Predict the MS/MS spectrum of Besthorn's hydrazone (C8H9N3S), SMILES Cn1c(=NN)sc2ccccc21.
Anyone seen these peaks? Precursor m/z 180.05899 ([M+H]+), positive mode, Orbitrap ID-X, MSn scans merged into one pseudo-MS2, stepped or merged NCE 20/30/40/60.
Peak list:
[65.03846,0.164]
[105.03281,0.120]
[109.01055,0.217]
[121.01054,0.157]
[122.01838,0.144]
[136.02146,0.942]
[163.03241,0.197]
[164.04026,1.000]
[180.05921,0.768]
